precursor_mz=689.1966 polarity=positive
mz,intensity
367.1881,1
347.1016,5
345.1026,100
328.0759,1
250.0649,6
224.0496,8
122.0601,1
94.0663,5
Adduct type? [2M+H]+
Which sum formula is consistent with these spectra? C16H16N4O3S
Parent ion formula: C32H33N8O6S2+
Structure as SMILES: Cc1oc(C(N)=O)cc1-c1csc(NC(=O)C(C)n2cccc2)n1
Which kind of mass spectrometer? Bruker timsTOF Pro 2
Collision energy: 40 eV
Collision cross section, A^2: 250.1
